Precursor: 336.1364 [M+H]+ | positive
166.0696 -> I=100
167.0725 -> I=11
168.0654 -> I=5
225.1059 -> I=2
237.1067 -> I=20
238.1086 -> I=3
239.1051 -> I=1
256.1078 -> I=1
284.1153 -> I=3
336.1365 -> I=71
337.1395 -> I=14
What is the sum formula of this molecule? C14H20F3N3OS. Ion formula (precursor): C14H21F3N3OS+. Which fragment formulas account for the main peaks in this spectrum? 237.1067 C12H17N2OS+. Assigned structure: CC(NC(=O)CCNCC(F)(F)F)c1nc2c(s1)CCCC2. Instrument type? Bruker timsTOF Pro 2. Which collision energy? 20 eV. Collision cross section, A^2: 171.0.
